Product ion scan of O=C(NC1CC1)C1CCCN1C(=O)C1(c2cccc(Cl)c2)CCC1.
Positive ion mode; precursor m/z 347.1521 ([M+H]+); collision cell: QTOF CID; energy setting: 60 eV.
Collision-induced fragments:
mass=165.0472;height=22, mass=137.0161;height=31, mass=130.0786;height=100, mass=129.0708;height=55, mass=128.0629;height=13, mass=127.0551;height=6, mass=125.0162;height=46, mass=115.0551;height=16, mass=102.0473;height=11
